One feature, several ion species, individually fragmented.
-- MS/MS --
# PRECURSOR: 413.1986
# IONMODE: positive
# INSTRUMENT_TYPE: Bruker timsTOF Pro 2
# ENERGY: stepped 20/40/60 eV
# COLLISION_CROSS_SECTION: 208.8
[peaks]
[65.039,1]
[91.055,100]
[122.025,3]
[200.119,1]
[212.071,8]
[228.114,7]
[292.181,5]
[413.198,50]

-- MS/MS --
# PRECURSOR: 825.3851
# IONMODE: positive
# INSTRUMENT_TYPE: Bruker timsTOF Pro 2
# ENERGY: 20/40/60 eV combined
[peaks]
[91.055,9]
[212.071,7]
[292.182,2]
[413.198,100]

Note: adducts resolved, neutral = 412.1913 from 413.1986 as [M+H]+, 412.1889 from 825.3851 as [2M+H]+.
Q: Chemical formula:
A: C25H24N4O2
Q: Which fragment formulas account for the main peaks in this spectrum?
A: from the [2M+H]+ precursor, 413.198 C25H25N4O2+; 212.071 C13H10NO2+; 91.055 C7H7+
Q: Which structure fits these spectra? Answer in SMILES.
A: C1CC(c2nc3ccccc3[nH]2)CCN1C(=O)c1ccc(OCc2ccccc2)nc1
Q: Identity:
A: 2-{1-[6-(benzyloxy)pyridine-3-carbonyl]piperidin-4-yl}-1H-1,3-benzodiazole
